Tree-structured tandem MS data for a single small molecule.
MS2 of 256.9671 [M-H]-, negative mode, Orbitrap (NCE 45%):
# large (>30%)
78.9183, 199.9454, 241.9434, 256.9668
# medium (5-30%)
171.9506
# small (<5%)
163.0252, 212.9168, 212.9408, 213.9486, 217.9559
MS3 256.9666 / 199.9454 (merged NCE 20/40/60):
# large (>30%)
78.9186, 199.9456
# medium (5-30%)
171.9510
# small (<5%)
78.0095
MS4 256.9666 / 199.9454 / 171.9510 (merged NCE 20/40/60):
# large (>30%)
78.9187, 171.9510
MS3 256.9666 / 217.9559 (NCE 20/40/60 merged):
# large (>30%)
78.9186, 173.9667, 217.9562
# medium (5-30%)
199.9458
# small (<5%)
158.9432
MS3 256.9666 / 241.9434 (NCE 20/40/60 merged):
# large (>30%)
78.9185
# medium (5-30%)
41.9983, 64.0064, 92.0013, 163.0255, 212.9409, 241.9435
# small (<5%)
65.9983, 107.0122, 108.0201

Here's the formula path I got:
C7H6BrN4O2-, minus C2H3NO gives C5H3BrN3O-, minus CO gives C4H3BrN3-
C7H6BrN4O2-, minus C2HN gives C5H5BrN3O2-
C7H6BrN4O2-, minus CH3 gives C6H3BrN4O2-
Molecular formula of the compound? C7H7BrN4O2
Identify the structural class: Purines and purine derivatives
Annotated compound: 8-Bromotheophylline
Annotated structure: n1(C)c(=O)c2[nH]c(Br)nc2n(C)c1=O
